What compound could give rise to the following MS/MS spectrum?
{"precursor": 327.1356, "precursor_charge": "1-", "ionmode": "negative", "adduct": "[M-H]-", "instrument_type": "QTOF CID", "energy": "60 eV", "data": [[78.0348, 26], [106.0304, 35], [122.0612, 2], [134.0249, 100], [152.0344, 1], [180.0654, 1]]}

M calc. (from [M-H]-): 327.1356 + 1.0073 = 328.1429 Da
Tolerance 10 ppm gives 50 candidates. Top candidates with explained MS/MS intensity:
C11H20N8O2S -0.4 ppm, 100%
C18H20N2O4 +1.7 ppm, 100%
C15H21FN2O5 -1.7 ppm, 100%
C13H21ClN6O2 +4.3 ppm, 100%
C12H21N6O3P +4.9 ppm, 100%
Tied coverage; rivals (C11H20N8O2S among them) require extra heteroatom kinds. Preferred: C18H20N2O4, +1.7 ppm, RDBE 10.
Reading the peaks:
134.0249 C7H4NO2-, loss of C11H15NO2
106.0304 C6H4NO-, loss of C12H15NO3
78.0348 C5H4N-, loss of C13H15NO4
Pieces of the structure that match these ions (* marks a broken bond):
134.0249 *Oc1ccc(NC(*)=O)cc1
106.0304 *Nc1ccc(O*)cc1
The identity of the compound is COc1ccc(NC(=O)C2CCCN2C(=O)c2ccoc2C)cc1, formula C18H20N2O4.
